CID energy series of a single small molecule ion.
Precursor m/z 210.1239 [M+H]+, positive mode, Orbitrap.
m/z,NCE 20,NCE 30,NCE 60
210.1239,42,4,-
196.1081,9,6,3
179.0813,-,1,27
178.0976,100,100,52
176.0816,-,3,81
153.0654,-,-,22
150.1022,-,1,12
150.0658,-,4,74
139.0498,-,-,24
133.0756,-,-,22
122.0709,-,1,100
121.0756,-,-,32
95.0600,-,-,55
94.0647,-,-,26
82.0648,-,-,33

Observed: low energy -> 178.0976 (C9H12N3O+) base peak; high energy -> 122.0709 (C6H8N3+) base peak.
Can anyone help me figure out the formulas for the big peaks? 179.0813 C9H11N2O2+, 178.0976 C9H12N3O+, 176.0816 C9H10N3O+, 153.0654 C7H9N2O2+, 150.1022 C8H12N3+, 150.0658 C7H8N3O+, 139.0498 C6H7N2O2+, 133.0756 C8H9N2+
Deduce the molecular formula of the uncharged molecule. C10H15N3O2
Proposed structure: COC(=O)c1cnc(C2CCNCC2)[nH]1
Identified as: methyl 2-(piperidin-4-yl)-1H-imidazole-4-carboxylate
